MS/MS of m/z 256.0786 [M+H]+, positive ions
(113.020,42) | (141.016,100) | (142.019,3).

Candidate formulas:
C7H17N3O3S2 (+0.7 ppm), C15H13NOS (-1.8 ppm), C12H11F2NO3 (+2.4 ppm), C8H18NO4PS (+7.5 ppm), C6H14ClN5O4 (-8.3 ppm); 17 CHNOPSFCl formulas within 10 ppm
Molecular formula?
C12H11F2NO3
Fragment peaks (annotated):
141.016 C7H3F2O+; 113.020 C6H3F2+
What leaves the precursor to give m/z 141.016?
C5H9NO2
Give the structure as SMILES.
C1(C(=O)O)CCCN1C(=O)c1ccc(F)c(F)c1
Instrument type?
Bruker timsTOF Pro 2
Collision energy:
40 eV
Collision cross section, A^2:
150.8
